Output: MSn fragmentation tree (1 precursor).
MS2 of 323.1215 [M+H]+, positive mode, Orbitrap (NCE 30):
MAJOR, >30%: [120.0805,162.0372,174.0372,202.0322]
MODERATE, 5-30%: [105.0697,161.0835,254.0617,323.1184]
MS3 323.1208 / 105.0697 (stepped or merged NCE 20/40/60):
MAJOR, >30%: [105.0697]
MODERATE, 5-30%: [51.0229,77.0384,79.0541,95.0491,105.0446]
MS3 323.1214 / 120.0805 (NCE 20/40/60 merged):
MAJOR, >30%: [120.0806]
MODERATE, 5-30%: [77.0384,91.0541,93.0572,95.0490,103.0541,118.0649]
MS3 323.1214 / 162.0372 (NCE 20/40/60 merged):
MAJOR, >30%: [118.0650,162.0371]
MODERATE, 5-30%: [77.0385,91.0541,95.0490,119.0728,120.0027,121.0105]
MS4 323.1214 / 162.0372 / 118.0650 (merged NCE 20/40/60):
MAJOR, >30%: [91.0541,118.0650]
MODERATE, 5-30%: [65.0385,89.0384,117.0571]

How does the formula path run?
C19H19N2OS+, minus C11H10N2OS gives C8H9+
C19H19N2OS+, minus C11H9NOS gives C8H10N+
C19H19N2OS+, minus C10H11NO gives C9H8NS+, minus CS gives C8H8N+
{"formula": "C19H18N2OS", "smiles": "Cn1cc(SCC(=O)N2CCc3ccccc32)c2ccccc21"}
